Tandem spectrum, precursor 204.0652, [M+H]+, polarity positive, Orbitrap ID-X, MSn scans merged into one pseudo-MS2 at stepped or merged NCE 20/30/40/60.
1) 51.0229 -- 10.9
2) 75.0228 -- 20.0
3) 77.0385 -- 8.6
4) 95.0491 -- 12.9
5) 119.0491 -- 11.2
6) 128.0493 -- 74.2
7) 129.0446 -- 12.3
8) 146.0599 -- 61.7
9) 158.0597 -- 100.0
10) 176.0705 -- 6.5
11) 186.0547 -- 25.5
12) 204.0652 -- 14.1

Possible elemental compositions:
C9H11F2NS (-0.5 ppm), C11H9NO3 (-1.6 ppm), C5H10N5O2P (+3.5 ppm), C6H9F4NO2 (+4.8 ppm); 5 CHNOPSFCl formulas within 5 ppm
Empirical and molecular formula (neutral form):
C11H9NO3
Write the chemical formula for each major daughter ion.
158.0597 C10H8NO+; 146.0599 C9H8NO+; 128.0493 C9H6N+
What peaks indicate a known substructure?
77.0385 = phenyl
Canonical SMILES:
O=C(O)Cn1ccc2ccccc2c1=O
Common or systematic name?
2-(1-OXOISOQUINOLIN-2(1H)-YL)ACETIC ACID
